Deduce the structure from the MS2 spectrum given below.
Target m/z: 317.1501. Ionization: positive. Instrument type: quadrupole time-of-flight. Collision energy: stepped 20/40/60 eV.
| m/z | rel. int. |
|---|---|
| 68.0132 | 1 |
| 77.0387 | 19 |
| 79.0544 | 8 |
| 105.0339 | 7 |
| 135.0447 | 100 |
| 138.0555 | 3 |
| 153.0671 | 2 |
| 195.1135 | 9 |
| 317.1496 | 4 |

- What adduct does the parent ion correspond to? [M+H]+
- If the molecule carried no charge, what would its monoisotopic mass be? 316.1423
- Which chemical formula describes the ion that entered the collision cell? C17H21N2O4+
- Anyone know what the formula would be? C17H20N2O4
- Which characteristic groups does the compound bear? amide; benzene ring
- Putative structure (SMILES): CCN(Cc1cccc2c1OCO2)C(=O)c1cc(C(C)C)no1
